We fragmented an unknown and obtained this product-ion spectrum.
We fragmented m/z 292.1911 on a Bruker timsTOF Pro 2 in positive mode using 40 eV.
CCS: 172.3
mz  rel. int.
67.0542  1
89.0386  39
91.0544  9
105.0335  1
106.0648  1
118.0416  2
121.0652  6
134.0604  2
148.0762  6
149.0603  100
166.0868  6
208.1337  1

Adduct [M+H]+ -> M = 292.1911 - 1.0073 = 291.1838 Da
9 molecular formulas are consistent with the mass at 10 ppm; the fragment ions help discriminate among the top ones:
C17H25NO3 +1.3 ppm, 99%
C12H26ClN5O +4.2 ppm, 58%
C10H22FN7O2 +6.6 ppm, 3%
C15H22FN5 -7.2 ppm, 28%
Fragment-based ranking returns C17H25NO3; error = +1.3 ppm, RDBE = 6.
So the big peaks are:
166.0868 C9H12NO2+, loss of C8H14O
149.0603 C9H9O2+, loss of C8H17NO
148.0762 C9H10NO+, loss of C8H16O2
91.0544 C7H7+, loss of C10H19NO3; benzyl/tropylium
89.0386 C7H5+, loss of C10H21NO3
Record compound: 4-(methoxymethyl)-N-(oxan-4-yl)-N-(propan-2-yl)benzamide [C17H25NO3] COCc1ccc(C(=O)N(C(C)C)C2CCOCC2)cc1
